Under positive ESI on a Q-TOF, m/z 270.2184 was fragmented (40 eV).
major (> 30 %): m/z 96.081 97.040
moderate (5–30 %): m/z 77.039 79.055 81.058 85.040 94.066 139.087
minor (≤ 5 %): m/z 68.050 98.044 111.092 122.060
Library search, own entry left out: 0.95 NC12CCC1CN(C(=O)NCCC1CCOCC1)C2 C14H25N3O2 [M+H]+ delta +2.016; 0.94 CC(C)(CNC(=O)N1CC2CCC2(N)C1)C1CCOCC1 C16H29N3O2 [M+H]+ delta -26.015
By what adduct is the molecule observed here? [M+H]+
How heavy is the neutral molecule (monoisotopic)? 269.2103
Elemental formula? C14H27N3O2
Annotate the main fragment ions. 139.087 C7H11N2O+; 97.040 C4H5N2O+; 96.081 C6H10N+; 94.066 C6H8N+; 85.040 C3H5N2O+; 81.058 C5H7N+; 79.055 C6H7+; 77.039 C6H5+
The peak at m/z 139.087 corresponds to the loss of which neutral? C7H17NO
Annotation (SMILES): O(C)C(CC)(CC)CNC(=O)N1CC2CCC2(N)C1
What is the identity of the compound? rac-(1R,5S)-1-amino-N-(2-ethyl-2-methoxybutyl)-3-azabicyclo[3.2.0]heptane-3-carboxamide
